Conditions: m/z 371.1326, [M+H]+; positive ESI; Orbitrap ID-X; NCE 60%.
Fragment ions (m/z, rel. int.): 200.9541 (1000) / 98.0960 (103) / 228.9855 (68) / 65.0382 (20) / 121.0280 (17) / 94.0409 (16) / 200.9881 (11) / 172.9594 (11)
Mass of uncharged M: 370.1256
Any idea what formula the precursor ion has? C17H28BrN2O2+
Identify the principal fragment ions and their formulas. 228.9855 C9H10BrO2+, 98.0960 C6H12N+
Assign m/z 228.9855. C9H10BrO2+
What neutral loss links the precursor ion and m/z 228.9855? C8H18N2
Based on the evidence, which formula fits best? C17H27BrN2O2
rdbe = 5
What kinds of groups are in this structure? secondary amine; benzene ring; piperidine; aryl bromide
Elucidated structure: CCOc1cc(CNCC2CCNCC2)cc(Br)c1OCC
Name: N-(3-bromo-4,5-diethoxybenzyl)-N-(4-piperidinylmethyl)amine
